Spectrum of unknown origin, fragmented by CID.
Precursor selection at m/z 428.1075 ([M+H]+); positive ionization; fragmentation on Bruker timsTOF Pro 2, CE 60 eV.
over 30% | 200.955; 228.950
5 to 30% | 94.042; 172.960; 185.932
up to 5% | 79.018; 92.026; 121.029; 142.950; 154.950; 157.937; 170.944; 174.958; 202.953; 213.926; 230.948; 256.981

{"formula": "C19H26BrNO5", "smiles": "CCOC(=O)C1(NC(=O)c2cc(Br)c(OCC)c(OC)c2)CCCCC1"}
